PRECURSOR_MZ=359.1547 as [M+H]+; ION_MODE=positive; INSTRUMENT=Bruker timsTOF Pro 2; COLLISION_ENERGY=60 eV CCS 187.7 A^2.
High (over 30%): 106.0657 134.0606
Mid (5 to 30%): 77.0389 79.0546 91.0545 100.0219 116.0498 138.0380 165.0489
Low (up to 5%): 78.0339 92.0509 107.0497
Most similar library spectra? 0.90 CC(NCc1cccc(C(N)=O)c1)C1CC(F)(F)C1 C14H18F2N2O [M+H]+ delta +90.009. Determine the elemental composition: C18H22N4O2S. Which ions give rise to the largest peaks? 165.0489 C8H9N2S+, 138.0380 C7H8NS+, 134.0606 C8H8NO+, 116.0498 C8H6N+, 106.0657 C7H8N+, 91.0545 C7H7+, 79.0546 C6H7+, 77.0389 C6H5+. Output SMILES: CC(=O)NC1(c2nc(C)cs2)CCN(Cc2cccc(C(N)=O)c2)C1.
